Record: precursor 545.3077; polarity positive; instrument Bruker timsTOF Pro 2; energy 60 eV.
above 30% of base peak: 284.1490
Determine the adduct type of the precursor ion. [2M+Na]+. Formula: C13H19N5O. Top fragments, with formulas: 284.1490 C13H19N5NaO+. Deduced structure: c1cnc(CNC(=O)c2ccn(C(C)C)n2)n1CC. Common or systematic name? N-[(1-ethyl-1H-imidazol-2-yl)methyl]-1-(propan-2-yl)-1H-pyrazole-3-carboxamide.
